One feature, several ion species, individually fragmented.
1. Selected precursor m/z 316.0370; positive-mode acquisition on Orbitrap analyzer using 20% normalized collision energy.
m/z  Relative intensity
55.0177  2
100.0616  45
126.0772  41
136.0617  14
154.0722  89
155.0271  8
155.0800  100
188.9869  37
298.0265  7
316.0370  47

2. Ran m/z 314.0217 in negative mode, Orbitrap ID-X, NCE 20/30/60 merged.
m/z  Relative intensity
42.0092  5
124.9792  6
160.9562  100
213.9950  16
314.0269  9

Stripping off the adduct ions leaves 315.0297 from 316.0370 as [M+H]+, 315.0290 from 314.0217 as [M-H]-.
Question: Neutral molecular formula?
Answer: C11H11Cl2N5O2
Question: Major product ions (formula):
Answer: from the [M-H]- precursor, 160.9562 C6H3Cl2O-
Question: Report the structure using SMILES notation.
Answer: CC(Oc1ccc(Cl)cc1Cl)C(=O)Nc1nnn(C)n1
